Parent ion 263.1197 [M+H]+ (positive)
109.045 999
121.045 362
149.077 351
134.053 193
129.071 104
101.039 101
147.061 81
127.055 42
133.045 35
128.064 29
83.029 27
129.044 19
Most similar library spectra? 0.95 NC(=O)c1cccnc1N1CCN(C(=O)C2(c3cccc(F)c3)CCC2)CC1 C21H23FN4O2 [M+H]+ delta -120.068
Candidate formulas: C7H15FN8S (-0.1 ppm), C6H17ClF2N6O (+1.5 ppm), C14H15FN2O2 (+2.5 ppm), C13H20ClFO2 (-4.4 ppm), C9H16ClFN6 (+5.8 ppm); 17 CHNOPSFCl formulas within 10 ppm
Which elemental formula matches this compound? C14H15FN2O2
Peaks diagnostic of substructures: 109.045 = fluorobenzyl
Annotated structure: COCc1noc(C2(c3cccc(F)c3)CCC2)n1
MS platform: Bruker timsTOF Pro 2
CE: 40 eV
Collision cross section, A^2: 155.1
